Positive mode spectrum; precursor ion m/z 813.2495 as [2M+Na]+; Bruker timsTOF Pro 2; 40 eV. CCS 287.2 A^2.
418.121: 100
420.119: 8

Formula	C21H21N3O3S
